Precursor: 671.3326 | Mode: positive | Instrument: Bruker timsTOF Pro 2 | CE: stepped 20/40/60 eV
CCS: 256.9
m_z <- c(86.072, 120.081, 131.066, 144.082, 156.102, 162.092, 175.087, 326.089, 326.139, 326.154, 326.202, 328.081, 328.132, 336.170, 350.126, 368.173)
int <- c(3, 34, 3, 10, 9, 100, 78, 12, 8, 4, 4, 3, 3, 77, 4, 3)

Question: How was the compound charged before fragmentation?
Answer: [2M+H]+
Question: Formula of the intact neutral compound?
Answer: C20H21N3O2
Question: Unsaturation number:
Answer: 12
Question: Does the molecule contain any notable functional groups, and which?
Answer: amide; secondary amine; benzene ring
Question: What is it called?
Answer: N-[3-(1-{[(5-phenyl-1,2-oxazol-3-yl)methyl]amino}ethyl)phenyl]acetamide
Question: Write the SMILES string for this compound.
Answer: CC(=O)Nc1cccc(C(C)NCc2cc(-c3ccccc3)on2)c1
